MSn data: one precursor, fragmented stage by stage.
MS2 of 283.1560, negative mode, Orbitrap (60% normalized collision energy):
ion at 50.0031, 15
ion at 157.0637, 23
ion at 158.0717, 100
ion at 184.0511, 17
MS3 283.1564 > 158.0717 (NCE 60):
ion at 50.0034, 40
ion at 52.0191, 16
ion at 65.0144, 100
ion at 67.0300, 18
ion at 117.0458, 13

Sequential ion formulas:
C16H19N4O- -(C7H11NO)-> C9H8N3-
Question: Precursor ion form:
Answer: [M-H]-
Question: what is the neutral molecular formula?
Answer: C16H20N4O
Question: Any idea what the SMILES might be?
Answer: O=C(CCC1CCNC1)Nc1ccc(-n2cccn2)cc1
